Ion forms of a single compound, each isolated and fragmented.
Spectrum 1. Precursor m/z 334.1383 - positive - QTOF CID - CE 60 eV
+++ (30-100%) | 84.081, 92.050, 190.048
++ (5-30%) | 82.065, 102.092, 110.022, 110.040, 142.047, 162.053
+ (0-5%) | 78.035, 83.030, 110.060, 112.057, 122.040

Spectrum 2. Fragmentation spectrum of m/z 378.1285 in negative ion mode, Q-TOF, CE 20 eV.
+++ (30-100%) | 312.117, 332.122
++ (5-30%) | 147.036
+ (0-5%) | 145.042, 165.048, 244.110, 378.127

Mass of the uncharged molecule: 333.1310 from 334.1383 as [M+H]+; 333.1303 from 378.1285 as [M+HCOO]-.
Q: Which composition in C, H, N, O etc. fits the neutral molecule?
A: C14H18F3N3O3
Q: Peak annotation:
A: from the [M+H]+ precursor, 190.048 C8H7F3NO+, 162.053 C7H7F3N+, 142.047 C7H6F2N+, 92.050 C6H6N+, 84.081 C5H10N+
Q: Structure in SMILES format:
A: O=C(NCc1cccnc1OCC(F)(F)F)N1CCCC(O)C1
